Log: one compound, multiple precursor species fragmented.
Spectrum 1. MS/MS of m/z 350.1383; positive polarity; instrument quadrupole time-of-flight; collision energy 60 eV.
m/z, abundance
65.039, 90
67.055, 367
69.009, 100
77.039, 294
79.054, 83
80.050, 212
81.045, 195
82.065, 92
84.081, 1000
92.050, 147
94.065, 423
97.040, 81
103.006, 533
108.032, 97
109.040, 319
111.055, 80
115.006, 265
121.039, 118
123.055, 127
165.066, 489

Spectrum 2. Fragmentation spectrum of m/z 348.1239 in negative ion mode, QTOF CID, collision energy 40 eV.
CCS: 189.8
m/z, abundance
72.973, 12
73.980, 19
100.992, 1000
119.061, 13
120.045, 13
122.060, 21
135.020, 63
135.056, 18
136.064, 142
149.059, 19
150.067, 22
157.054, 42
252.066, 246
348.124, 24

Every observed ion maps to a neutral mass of 349.1310 from 350.1383 as [M+H]+; 349.1312 from 348.1239 as [M-H]-.
1. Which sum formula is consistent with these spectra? C16H20ClN5O2
2. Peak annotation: from the [M-H]- precursor, 252.066 C10H11ClN5O-, 157.054 C7H10ClN2-, 135.020 C6H3N2O2-, 100.992 C3H2ClN2-
3. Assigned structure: O=C(Nc1noc2c1CCCC2)N1CCC(n2cc(Cl)cn2)CC1
